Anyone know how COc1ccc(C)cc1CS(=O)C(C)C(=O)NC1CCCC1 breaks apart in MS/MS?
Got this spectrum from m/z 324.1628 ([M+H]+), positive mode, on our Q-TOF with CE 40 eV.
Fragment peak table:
peakList <- data.frame(mz = c(77.039, 79.054, 79.056, 103.055, 105.071, 107.086, 135.081),
  intensity = c(0.08, 0.07, 0.02, 0.09, 1.00, 0.11, 0.68))
Collision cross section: 173.6
